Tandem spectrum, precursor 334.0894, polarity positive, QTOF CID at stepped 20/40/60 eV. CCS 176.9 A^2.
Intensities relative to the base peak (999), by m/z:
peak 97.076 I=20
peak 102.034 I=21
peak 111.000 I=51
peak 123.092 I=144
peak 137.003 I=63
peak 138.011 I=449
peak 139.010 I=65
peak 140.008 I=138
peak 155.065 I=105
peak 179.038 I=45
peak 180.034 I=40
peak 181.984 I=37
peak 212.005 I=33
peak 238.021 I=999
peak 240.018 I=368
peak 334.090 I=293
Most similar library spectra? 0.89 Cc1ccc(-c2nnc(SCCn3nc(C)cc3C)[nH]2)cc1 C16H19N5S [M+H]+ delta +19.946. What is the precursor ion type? [M+H]+. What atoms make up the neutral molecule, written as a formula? C15H16ClN5S. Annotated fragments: 238.021 C10H9ClN3S+, 212.005 C8H7ClN3S+, 155.065 C7H11N2S+, 123.092 C7H11N2+, 111.000 C6H4Cl+. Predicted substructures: thioether; benzene ring; pyrazole; aryl chloride. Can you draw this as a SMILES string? Cc1cc(C)n(CCSc2nnc(-c3ccc(Cl)cc3)[nH]2)n1. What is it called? 3-(4-chlorophenyl)-5-{[2-(3,5-dimethyl-1H-pyrazol-1-yl)ethyl]sulfanyl}-4H-1,2,4-triazole.
